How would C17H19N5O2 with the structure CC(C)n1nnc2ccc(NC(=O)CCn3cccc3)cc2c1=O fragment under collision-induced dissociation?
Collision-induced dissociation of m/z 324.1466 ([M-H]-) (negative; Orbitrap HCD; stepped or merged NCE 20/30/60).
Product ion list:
ProductMz	Rel. Int. %
66.0341	85
103.0292	6
131.0240	2
132.0318	2
142.0286	2
159.0187	32
161.0706	2
209.0704	10
211.0860	14
229.0964	5
253.0837	7
296.1384	6
324.1443	100
